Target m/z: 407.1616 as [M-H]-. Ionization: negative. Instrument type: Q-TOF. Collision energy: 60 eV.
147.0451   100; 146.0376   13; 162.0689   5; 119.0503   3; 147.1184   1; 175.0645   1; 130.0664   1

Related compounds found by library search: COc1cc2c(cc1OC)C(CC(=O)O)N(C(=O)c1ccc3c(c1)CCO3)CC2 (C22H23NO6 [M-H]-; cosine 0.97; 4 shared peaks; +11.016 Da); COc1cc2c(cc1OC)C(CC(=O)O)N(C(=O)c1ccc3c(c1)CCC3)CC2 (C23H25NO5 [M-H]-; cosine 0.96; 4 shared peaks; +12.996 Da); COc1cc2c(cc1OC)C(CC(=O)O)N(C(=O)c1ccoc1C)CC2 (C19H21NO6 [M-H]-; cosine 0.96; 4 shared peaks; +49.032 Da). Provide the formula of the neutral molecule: C23H24N2O5. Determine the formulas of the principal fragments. 162.0689 C10H10O2-; 147.0451 C9H7O2-; 146.0376 C9H6O2-; 119.0503 C8H7O-. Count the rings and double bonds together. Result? 13. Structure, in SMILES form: C1CN(C(=O)c2cn(C)c3ccccc23)C(CC(=O)O)c2cc(OC)c(OC)cc21. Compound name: 2-[6,7-dimethoxy-2-(1-methyl-1H-indole-3-carbonyl)-1,2,3,4-tetrahydroisoquinolin-1-yl]acetic acid.
